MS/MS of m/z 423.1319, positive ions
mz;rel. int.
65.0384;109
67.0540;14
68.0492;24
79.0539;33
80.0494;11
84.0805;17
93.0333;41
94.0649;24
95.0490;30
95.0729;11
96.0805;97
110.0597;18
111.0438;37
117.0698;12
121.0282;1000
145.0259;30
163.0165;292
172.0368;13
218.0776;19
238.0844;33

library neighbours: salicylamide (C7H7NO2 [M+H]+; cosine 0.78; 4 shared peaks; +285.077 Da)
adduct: [M+H]+
formula: C21H18F4N2O3
fragments: 163.0165 C7H3F4+; 121.0282 C7H5O2+; 96.0805 C6H10N+; 93.0333 C6H5O+; 65.0384 C5H5+
groups: amide; lactam; benzene ring; piperidine; aryl fluoride
smiles: c1(F)cc(F)cc(C(F)(F)C(=O)N2CCC3(CC2)CNC(=O)c2ccccc2O3)c1
instrument: Orbitrap ID-X
collision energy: NCE 60%
